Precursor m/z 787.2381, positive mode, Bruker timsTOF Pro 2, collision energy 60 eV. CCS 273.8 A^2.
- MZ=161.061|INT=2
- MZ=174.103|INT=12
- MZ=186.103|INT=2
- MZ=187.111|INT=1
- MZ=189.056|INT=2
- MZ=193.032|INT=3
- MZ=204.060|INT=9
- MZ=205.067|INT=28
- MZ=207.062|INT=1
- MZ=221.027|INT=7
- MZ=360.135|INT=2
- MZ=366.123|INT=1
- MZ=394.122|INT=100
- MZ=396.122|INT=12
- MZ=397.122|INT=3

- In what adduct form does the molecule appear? [2M+H]+
- So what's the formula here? C21H19N3O3S
- Calculated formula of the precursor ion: C42H39N6O6S2+
- Determine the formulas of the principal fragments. 394.122 C21H20N3O3S+, 204.060 C10H10N3S+, 174.103 C10H12N3+
- SMILES: COc1ccc2c(CSc3nnc(C)n3-c3ccc(C)cc3)cc(=O)oc2c1
